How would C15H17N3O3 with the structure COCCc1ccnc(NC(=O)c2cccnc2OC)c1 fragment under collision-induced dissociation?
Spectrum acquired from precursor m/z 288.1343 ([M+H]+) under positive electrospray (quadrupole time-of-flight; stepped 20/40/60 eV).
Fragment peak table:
'136.040': 100 <C7H6NO2+> | '288.135': 93 <C15H18N3O3+> |
'78.035': 29 <C5H4N+> | '270.125': 21 <C15H16N3O2+> |
'80.050': 9 <C5H6N+> | '108.045': 7 <C6H6NO+> |
'104.050': 6 <C7H6N+> | '106.029': 5 <C6H4NO+> |
'77.040': 5 <C6H5+> | '136.077': 3 <C8H10NO+> |
'256.109': 2 <C14H14N3O2+>
